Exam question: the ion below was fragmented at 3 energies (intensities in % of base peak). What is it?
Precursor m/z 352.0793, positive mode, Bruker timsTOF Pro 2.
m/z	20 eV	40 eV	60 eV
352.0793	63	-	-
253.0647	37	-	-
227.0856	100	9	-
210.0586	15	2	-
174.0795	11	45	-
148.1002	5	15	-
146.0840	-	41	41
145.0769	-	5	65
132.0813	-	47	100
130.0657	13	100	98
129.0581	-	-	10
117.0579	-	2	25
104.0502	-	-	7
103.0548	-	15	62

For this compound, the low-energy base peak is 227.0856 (C10H15N2O2S+) and the high-energy base peak is 132.0813 (C9H10N+).
Question: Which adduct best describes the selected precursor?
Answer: [M+H]+
Question: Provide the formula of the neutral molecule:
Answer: C15H17N3O3S2
Question: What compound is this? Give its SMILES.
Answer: c1(NS(C)(=O)=O)cccc2c1CCN(C(=O)Nc1ccsc1)C2
